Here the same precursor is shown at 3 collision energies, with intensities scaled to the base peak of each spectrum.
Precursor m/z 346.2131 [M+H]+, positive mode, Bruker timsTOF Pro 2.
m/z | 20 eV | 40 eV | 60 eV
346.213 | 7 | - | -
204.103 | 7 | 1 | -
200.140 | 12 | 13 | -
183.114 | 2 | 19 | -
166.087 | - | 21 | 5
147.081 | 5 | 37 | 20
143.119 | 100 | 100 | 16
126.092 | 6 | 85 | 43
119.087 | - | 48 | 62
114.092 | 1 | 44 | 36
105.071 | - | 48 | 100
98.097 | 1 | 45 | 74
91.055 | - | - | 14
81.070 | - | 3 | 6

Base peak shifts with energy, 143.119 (C7H15N2O+) first, then 105.071 (C8H9+) at the top of the ramp.
fragments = 200.140 C9H18N3O2+; 183.114 C9H15N2O2+; 166.087 C9H12NO2+; 147.081 C10H11O+; 143.119 C7H15N2O+; 126.092 C7H12NO+; 119.087 C9H11+; 114.092 C6H12NO+
formula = C19H27N3O3
smiles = Cc1ccc(CCC(=O)NCC(=O)N2CC(C(N)=O)CCC2C)cc1
